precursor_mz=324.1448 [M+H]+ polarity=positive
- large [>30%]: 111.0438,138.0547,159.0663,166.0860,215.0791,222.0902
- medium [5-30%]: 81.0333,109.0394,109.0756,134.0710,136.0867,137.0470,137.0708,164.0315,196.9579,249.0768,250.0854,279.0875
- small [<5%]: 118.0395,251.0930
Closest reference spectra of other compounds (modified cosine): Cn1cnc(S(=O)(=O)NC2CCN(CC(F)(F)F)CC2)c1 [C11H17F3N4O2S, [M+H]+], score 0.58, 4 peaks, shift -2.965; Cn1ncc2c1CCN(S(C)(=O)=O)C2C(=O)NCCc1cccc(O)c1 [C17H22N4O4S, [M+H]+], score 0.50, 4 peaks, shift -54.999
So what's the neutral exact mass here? 323.1382
Formula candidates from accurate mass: C14H21ClF3N3 (-0.3 ppm), C13H22FNO7 (-1.6 ppm), C17H17N5O2 (-2.2 ppm), C9H19ClFN9O (-3.1 ppm), C14H26FNO2S2 (-4.3 ppm); 16 CHNOPSFCl formulas within 5 ppm
Formula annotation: C17H17N5O2
Which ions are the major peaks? 159.0663 C8H7N4+; 136.0867 C7H10N3+; 111.0438 C6H7O2+
Structure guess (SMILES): CCOc1cc(C2N=C(N)Nc3nc4ccccc4n32)ccc1O
MS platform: Orbitrap ID-X
Collision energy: NCE 60%
